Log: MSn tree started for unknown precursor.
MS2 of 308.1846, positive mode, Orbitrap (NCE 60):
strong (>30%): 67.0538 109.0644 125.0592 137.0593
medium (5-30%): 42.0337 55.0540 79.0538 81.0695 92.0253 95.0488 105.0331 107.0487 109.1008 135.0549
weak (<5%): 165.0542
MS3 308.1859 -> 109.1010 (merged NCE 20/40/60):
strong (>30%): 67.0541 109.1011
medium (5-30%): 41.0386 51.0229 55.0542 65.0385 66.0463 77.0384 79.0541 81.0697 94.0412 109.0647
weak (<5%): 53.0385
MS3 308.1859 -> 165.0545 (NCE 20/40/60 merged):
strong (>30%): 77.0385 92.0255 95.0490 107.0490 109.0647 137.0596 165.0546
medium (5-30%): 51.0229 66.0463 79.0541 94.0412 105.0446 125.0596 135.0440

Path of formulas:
C17H26NO4+ -(C9H13NO4)-> C8H13+
C17H26NO4+ -(C8H17NO)-> C9H9O3+
Ion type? [M+H]+
What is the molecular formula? C17H25NO4
Enter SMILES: COc1cccc(OCC(=O)NCC(O)C2CCCCC2)c1
